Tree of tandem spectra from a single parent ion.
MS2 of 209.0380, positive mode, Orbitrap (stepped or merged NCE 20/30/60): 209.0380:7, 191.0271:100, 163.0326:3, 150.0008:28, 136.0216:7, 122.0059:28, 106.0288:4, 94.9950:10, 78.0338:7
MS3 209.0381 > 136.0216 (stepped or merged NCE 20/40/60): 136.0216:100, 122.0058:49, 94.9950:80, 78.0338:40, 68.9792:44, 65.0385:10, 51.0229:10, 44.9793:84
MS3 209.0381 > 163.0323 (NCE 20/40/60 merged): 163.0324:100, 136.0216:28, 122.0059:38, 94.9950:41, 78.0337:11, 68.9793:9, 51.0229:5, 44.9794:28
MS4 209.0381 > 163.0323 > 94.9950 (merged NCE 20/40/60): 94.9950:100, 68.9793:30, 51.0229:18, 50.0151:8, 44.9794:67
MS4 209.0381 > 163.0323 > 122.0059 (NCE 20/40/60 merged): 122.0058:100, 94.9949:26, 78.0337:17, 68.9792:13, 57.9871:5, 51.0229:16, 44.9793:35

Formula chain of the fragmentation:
C9H9N2O2S+ -(CH2O2)-> C8H7N2S+ -(C2H3N)-> C6H4NS+
How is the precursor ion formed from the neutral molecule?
[M+H]+
Candidate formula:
C9H8N2O2S
Structure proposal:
O=C(O)c1c[nH]cc1-c1csc(C)n1
Identify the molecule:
4-(2-methyl-1,3-thiazol-4-yl)-1H-pyrrole-3-carboxylic acid
